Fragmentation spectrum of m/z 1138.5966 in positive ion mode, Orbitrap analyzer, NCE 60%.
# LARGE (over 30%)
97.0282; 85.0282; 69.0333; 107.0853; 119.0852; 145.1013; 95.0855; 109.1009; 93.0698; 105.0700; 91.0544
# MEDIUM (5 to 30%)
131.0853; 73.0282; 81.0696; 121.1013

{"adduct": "[M+NH4]+", "formula": "C54H88O24", "precursor_ion": "C54H92NO24+", "class": "Triterpenoids", "np_class": "Terpenoids; Triterpenoids", "groups": "ester; alcohol; glycoside", "smiles": "O(C1OCC(O)C(O)C1O)C1C(OC2COC(OC3CCC4(C)C(CCC5(C)C4CCC46OC(O)C7(C(O)CC54C)C(OC(C)=O)CC(C)(C)CC76)C3(C)C)C(OC3OC(CO)C(O)C(O)C3O)C2O)OC(CO)C(O)C1O"}
